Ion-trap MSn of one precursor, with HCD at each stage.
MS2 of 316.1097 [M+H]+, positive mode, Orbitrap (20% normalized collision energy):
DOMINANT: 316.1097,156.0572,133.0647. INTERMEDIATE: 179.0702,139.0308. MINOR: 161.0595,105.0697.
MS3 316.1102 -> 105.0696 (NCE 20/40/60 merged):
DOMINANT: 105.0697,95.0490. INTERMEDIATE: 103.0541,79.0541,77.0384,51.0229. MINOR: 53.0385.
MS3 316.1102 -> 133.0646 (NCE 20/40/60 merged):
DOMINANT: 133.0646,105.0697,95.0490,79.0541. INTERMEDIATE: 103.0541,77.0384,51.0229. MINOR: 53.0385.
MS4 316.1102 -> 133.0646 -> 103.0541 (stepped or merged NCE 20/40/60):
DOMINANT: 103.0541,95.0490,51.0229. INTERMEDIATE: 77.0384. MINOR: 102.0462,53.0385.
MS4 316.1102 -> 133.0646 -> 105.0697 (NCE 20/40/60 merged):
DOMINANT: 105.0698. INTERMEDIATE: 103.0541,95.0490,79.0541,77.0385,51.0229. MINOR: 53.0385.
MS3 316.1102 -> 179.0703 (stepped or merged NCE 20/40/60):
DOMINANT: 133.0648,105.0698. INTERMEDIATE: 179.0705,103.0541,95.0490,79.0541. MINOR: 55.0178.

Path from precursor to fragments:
C18H19ClNO2+ -(C10H10ClNO2)-> C8H9+
C18H19ClNO2+ -(C9H10ClNO)-> C9H9O+ -(CH2O)-> C8H7+
C18H19ClNO2+ -(C9H10ClNO)-> C9H9O+ -(CO)-> C8H9+
What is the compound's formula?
C18H18ClNO2
Tentative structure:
c1(CCNC(=O)C2COc3ccccc3C2)cccc(Cl)c1
